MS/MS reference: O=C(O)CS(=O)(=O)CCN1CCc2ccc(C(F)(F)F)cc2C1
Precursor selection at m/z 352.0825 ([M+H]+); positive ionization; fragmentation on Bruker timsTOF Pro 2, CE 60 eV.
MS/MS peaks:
120.0117, int 31 <C3H6NO2S+>; 132.0811, int 16 <C9H10N+>;
147.0608, int 26 <C10H8F+>; 165.0514, int 54 <C10H7F2+>;
167.0670, int 18 <C10H9F2+>; 173.0575, int 24 <C9H8F3+>;
185.0579, int 31 <C10H8F3+>; 198.0528, int 14 <C10H7F3N+>;
199.0613, int 14; 200.0688, int 98 <C10H9F3N+>;
212.0690, int 13 <C11H9F3N+>; 214.0846, int 100 <C11H11F3N+>
CCS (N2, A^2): 175.8
